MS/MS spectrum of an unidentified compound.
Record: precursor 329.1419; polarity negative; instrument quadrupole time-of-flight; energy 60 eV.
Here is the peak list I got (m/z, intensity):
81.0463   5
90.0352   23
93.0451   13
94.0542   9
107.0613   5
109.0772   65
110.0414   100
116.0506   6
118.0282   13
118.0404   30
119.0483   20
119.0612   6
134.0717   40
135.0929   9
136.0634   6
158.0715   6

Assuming [M-H]-, what neutral mass results? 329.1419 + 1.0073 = 330.1492 Da.
Mass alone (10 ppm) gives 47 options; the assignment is C17H19FN4O2, error -0.1 ppm, RDBE 10.
Peak-by-peak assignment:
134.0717 C7H8N3-, loss of C10H10FNO2
118.0404 C6H4N3-, loss of C11H14FNO2
110.0414 C6H5FN-, loss of C11H13N3O2
109.0772 C6H9N2-, loss of C11H9FN2O2
90.0352 C6H4N-, loss of C11H14FN3O2
Which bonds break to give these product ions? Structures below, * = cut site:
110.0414 *N(*)c1ccccc1F
109.0772 *c1cc(C(C)C)[nH]n1
All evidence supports C17H19FN4O2 with the connectivity CC(C)c1cc(C(=O)NC2CCN(c3ccccc3F)C2=O)n[nH]1.
